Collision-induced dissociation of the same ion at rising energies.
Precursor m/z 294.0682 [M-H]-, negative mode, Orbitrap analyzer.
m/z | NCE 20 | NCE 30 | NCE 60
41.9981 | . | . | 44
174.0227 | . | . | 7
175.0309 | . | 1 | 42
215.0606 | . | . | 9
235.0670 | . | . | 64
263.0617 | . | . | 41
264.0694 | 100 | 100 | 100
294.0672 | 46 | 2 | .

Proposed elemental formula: C16H10FN3O2. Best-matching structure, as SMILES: O=Nc1c(-c2c(O)[nH]c3ccc(F)cc23)[nH]c2ccccc12. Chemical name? 5'-fluoroindirubinoxime.
